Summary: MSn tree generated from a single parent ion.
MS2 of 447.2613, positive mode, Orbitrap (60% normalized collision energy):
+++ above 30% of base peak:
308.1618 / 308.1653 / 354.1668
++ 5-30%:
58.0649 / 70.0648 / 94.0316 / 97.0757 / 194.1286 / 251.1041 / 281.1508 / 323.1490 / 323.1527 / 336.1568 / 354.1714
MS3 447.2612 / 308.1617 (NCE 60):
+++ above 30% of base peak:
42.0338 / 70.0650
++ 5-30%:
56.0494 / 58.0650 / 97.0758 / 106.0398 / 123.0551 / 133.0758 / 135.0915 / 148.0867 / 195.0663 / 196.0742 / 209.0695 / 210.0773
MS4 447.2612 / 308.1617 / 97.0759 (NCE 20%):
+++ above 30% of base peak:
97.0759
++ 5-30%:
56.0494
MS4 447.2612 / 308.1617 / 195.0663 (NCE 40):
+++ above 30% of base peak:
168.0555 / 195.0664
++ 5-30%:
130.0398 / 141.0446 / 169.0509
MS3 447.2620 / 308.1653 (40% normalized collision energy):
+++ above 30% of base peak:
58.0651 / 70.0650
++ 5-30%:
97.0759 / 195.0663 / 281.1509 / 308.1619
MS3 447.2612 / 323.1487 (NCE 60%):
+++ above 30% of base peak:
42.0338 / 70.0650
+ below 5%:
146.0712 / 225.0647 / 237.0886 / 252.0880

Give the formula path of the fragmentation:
C24H31N8O+, minus C8H13NO gives C16H18N7+, minus C11H9N5 gives C5H9N2+
C24H31N8O+, minus C8H13NO gives C16H18N7+, minus C5H11N3 gives C11H7N4+
C24H31N8O+, minus C8H14N gives C16H17N7O+
ADDUCT	[M+H]+
FORMULA	C24H30N8O
CLASS	Piperazines
SMILES	CN1CCN(c2ccc(Nc3ncc4cc5n(c4n3)C3(CCCCC3)CNC5=O)nc2)CC1
NAME	Trilaciclib
